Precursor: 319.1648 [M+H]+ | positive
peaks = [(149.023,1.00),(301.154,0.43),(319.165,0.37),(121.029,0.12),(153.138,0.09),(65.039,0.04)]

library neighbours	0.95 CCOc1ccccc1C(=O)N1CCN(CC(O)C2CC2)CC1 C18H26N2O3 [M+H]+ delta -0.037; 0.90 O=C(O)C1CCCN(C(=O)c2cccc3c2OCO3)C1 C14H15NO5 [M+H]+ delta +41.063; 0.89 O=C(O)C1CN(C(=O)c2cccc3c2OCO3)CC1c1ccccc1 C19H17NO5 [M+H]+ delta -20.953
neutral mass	318.1580
candidate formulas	C13H26F3O3P (+1.1 ppm), C17H22N2O4 (-1.4 ppm), C11H23N6O3P (+1.9 ppm); 19 CHNOPSFCl formulas within 5 ppm
formula	C17H22N2O4
neutral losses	H2O (water) to 301.154
groups	amide; alcohol; tertiary amine; benzene ring; piperazine
smiles	O=C(c1ccc2c(c1)OCO2)N1CCN(CC(O)C2CC2)CC1
instrument	Orbitrap ID-X
collision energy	merged NCE 20/30/60
